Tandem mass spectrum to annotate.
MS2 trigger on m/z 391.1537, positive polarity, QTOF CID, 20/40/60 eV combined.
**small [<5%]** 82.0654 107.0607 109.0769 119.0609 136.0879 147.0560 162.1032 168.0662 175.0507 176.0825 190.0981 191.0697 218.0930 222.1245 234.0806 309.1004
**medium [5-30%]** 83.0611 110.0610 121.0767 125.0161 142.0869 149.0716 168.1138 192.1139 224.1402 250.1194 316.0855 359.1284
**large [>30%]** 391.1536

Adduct [M+H]+ -> M = 391.1537 - 1.0073 = 390.1464 Da
formula_candidates=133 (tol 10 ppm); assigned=C19H23ClN4O3; error=+1.4 ppm; rdbe=10
Assign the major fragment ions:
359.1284 C18H20ClN4O2+, loss of methanol (CH4O)
149.0716 C8H9N2O+, loss of C11H15ClN2O2
125.0161 C7H6Cl+, loss of C12H18N4O3; chlorobenzyl
121.0767 C7H9N2+, loss of C12H15ClN2O3
110.0610 C6H8NO+, loss of C13H16ClN3O2
Fragment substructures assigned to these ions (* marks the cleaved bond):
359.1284 *CCN1C(=O)CC(C(=O)NCc2ccccc2Cl)C1c1nccn1C
125.0161 *Cc1ccccc1Cl
The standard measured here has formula C19H23ClN4O3 and structure COCCN1C(=O)CC(C(=O)NCc2ccccc2Cl)C1c1nccn1C.
